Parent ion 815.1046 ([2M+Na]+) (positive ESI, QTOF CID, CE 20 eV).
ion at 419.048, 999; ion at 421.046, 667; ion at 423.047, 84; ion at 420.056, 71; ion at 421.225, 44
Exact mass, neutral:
396.0586
What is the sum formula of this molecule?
C19H17BrN4O
Parent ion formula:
C38H34Br2N8NaO2+
Assign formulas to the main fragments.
419.048 C19H17BrN4NaO+
Number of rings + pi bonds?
13
